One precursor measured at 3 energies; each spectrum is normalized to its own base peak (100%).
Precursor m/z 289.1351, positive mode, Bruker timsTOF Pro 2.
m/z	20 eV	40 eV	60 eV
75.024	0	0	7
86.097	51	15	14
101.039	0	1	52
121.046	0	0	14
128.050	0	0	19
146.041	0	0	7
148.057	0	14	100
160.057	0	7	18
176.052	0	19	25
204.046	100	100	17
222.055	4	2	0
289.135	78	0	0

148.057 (C9H7FN+) becomes the base peak at high energy, while 204.046 (C11H7FNO2+) holds that role at low energy.
{"adduct": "[M+H]+", "formula": "C16H17FN2O2", "smiles": "Cc1cc(F)cc2c(=O)c(C(=O)N3CCCCC3)c[nH]c12", "name": "6-fluoro-8-methyl-3-(piperidine-1-carbonyl)-1,4-dihydroquinolin-4-one"}
